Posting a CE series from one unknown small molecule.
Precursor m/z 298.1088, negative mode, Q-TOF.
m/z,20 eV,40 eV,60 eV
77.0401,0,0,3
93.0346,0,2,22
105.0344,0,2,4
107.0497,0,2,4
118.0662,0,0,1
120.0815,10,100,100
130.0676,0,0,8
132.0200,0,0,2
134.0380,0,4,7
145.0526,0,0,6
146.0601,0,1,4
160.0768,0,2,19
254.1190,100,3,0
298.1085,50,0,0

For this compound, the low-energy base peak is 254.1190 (C16H16NO2-) and the high-energy base peak is 120.0815 (C8H10N-).
By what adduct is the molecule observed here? [M-H]-
Peak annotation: 254.1190 C16H16NO2-, 160.0768 C10H10NO-, 120.0815 C8H10N-, 93.0346 C6H5O-
Proposed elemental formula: C17H17NO4
Tentative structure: Cc1cc(C)c(C(=O)O)cc1NC(=O)Cc1ccc(O)cc1
